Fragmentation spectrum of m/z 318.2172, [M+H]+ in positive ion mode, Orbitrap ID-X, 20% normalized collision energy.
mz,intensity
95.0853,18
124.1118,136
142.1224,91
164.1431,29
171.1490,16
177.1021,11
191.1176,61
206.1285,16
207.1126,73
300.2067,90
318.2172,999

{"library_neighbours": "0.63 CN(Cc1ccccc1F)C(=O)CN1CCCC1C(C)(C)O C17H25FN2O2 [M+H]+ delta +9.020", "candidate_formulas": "C8H25F2N9O2 (0.0 ppm), C18H27N3O2 (-1.3 ppm), C13H28ClN7 (+1.4 ppm); 7 CHNOPSFCl formulas within 5 ppm", "formula": "C18H27N3O2", "fragments": "300.2067 C18H26N3O+; 191.1176 C11H15N2O+; 142.1224 C8H16NO+; 124.1118 C8H14N+", "groups": "alcohol; tertiary amine", "smiles": "O=c1ccc(C2CC2)nn1CC1CN(CC2(O)CCCCC2)C1"}
